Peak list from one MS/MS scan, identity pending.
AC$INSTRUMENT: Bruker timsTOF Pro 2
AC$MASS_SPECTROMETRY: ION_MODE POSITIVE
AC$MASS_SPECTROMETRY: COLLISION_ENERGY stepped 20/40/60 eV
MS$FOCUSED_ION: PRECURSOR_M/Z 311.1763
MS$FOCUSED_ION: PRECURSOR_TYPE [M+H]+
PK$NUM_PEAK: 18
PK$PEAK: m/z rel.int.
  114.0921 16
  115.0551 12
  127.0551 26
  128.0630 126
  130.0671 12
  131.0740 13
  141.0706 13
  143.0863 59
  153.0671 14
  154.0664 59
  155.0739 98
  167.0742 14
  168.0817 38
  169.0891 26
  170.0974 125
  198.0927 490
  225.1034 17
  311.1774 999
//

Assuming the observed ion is [M+H]+, M is 311.1763 - 1.0073 = 310.1690 Da.
Of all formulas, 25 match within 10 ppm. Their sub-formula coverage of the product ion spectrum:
C10H24FN6O2P +2.5 ppm, 87%
C19H22N2O2 +2.9 ppm, 99%
C9H20F2N8O2 +4.2 ppm, 86%
C11H26N4O4S +5.0 ppm, 63%
C12H19FN8O +7.9 ppm, 90%
Preferred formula C19H22N2O2 -- +2.9 ppm, RDBE 10, strongest fragment support.
Annotated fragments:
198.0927 C13H12NO+, loss of C6H11NO
170.0974 C12H12N+, loss of C7H11NO2
168.0817 C12H10N+, loss of C7H13NO2
155.0739 C11H9N+, loss of C8H14NO2
154.0664 C11H8N+, loss of C8H15NO2
Fragment-to-structure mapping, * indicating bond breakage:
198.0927 *C(=O)c1cncc(-c2ccc(C)cc2)c1
170.0974 *c1cncc(-c2ccc(C)cc2)c1
168.0817 *c1cncc(-c2ccc(C)cc2)c1
155.0739 *c1ccc(-c2cncc(*)c2)cc1
The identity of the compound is Cc1ccc(-c2cncc(C(=O)N3CCC(C)(O)CC3)c2)cc1, formula C19H22N2O2.
